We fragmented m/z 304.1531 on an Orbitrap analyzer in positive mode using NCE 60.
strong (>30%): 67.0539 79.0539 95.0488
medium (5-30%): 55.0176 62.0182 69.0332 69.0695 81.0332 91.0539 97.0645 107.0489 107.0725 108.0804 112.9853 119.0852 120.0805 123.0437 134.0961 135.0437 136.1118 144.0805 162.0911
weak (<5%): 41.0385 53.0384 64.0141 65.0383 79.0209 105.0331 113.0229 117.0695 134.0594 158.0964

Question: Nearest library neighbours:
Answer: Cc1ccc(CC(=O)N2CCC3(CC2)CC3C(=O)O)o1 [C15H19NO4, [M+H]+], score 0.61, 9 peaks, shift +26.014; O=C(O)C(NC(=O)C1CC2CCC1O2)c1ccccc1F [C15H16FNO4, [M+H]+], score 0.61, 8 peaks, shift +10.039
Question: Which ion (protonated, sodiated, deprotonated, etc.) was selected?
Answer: [M+H]+
Question: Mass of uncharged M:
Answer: 303.1471
Question: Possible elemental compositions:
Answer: C11H22N5O3P (-0.7 ppm), C10H18FN7O3 (+1.0 ppm), C12H22ClN5O2 (-1.3 ppm), C7H23Cl2N9 (+1.6 ppm), C17H21NO4 (-4.1 ppm); 12 CHNOPSFCl formulas within 5 ppm
Question: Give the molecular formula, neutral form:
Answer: C17H21NO4
Question: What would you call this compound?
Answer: 3-[(2-ethyl-6-methylanilino)carbonyl]-7-oxabicyclo[2.2.1]heptane-2-carboxylic acid
Question: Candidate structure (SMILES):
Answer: CCc1cccc(C)c1NC(=O)C1C2CCC(O2)C1C(=O)O
